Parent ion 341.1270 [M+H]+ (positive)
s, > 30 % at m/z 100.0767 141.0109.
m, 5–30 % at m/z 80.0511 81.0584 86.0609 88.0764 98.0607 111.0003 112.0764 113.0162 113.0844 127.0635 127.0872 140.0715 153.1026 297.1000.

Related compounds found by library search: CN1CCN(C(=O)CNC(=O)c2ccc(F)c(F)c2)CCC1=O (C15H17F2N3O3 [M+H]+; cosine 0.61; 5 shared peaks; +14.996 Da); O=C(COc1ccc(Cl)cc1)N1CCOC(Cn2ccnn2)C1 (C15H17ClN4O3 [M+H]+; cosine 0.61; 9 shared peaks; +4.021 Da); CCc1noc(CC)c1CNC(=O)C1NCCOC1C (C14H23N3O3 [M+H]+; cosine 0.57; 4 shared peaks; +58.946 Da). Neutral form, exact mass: 340.1190. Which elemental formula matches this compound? C16H21ClN2O4. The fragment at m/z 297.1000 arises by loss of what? C2H4O. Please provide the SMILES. O=C(COc1ccccc1Cl)N1CC(O)C(N2CCOCC2)C1. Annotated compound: rac-2-(2-chlorophenoxy)-1-[(3R,4R)-3-hydroxy-4-(morpholin-4-yl)pyrrolidin-1-yl]ethan-1-one. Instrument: Bruker timsTOF Pro 2. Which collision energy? 40 eV. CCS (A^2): 170.6.
